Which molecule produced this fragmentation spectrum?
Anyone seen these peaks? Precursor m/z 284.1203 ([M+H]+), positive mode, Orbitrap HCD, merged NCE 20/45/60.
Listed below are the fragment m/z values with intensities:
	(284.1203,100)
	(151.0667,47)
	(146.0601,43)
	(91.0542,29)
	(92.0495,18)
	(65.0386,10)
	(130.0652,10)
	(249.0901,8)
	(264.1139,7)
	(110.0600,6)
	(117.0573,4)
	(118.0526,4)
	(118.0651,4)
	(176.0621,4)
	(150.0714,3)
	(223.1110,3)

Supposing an [M+H]+ ion, M works out to 284.1203 - 1.0073 = 283.1130 Da.
Tolerance 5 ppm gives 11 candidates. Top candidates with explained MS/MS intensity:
C13H15F2N3O2 -0.7 ppm, 95%
C14H19FNO2P -2.5 ppm, 64%
C16H14FN3O +3.3 ppm, 100%
The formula C16H14FN3O best accounts for the observed fragments, at +3.3 ppm and RDBE 11.
Candidate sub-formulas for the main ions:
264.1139 C16H14N3O+, loss of hydrogen fluoride (FH)
249.0901 C15H11N3O+, loss of CH4F
176.0621 C9H7FN3+, loss of C7H8O
151.0667 C8H8FN2+, loss of C8H7NO
91.0542 C7H7+, loss of C9H8FN3O
What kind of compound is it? Benzodiazines
Best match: afloqualone (C16H14FN3O), SMILES Cc1ccccc1-n1c(CF)nc2ccc(N)cc2c1=O
